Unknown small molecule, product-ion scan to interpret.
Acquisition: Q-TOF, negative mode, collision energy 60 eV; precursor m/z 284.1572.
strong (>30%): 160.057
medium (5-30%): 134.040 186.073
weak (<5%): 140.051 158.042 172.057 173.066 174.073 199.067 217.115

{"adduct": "[M-H]-", "neutral_mass": "285.1641", "fragments": "186.073 C12H9FN-; 160.057 C10H7FN-; 134.040 C8H5FN-", "formula": "C17H20FN3", "smiles": "N#CCCCN1CCC(c2c[nH]c3cc(F)ccc23)CC1"}
